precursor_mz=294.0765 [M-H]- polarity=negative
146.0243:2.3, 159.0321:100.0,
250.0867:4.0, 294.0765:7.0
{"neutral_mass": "295.0845", "formula": "C17H13NO4", "fragments": "250.0867 C16H12NO2-, 159.0321 C9H5NO2-", "class": "Carboxylic acids and derivatives", "groups": "carboxylic acid; imide; benzene ring", "smiles": "O=C(O)C(Cc1ccccc1)N1C(=O)c2ccccc2C1=O", "instrument": "Orbitrap ID-X", "collision_energy": "NCE 15/20/60 merged"}
